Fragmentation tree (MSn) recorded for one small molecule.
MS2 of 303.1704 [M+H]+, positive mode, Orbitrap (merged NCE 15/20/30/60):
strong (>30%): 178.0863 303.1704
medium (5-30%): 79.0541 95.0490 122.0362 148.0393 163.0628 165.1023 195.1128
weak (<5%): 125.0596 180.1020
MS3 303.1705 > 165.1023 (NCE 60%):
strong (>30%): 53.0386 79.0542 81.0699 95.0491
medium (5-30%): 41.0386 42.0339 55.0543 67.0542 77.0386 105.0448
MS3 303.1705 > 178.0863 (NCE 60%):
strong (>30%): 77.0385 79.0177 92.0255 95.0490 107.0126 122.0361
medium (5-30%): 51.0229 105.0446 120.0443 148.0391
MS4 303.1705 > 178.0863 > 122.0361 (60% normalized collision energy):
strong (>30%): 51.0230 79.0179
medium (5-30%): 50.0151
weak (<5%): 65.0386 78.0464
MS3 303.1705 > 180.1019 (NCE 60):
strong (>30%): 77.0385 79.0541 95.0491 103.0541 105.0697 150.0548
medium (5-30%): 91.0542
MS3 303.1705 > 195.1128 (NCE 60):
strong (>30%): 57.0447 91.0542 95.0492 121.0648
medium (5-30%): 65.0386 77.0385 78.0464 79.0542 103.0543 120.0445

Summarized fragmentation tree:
C17H23N2O3+ -(C8H10O2)-> C9H13N2O+
C17H23N2O3+ -(C7H11NO)-> C10H12NO2+ -(C3H6N)-> C7H6O2+
C17H23N2O3+ -(C7H9NO)-> C10H14NO2+
C17H23N2O3+ -(C7H8O)-> C10H15N2O2+
Determine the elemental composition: C17H22N2O3
Known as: N'-[1-(2,4-dimethoxyphenyl)ethylidene]spiro[2.3]hexane-1-carbohydrazide
Canonical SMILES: COc1ccc(C(C)=NNC(=O)C2CC23CCC3)c(OC)c1
